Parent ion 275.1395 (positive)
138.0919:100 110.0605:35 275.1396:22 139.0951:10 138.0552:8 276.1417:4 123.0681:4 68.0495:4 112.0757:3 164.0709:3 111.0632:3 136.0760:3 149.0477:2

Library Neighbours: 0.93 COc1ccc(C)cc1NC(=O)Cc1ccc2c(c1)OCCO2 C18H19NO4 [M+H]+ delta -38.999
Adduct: [M+H]+
Neutral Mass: 274.1317
Formula: C15H18N2O3
Fragments: 138.0919 C8H12NO+; 138.0552 C7H8NO2+; 110.0605 C6H8NO+
Rdbe: 8
Name: 2-(3,5-dimethyl-1,2-oxazol-4-yl)-N-(2-methoxy-5-methylphenyl)acetamide
Smiles: COc1ccc(C)cc1NC(=O)Cc1c(C)noc1C
Instrument: Bruker timsTOF Pro 2
Collision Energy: 20 eV
Ccs: 170.9
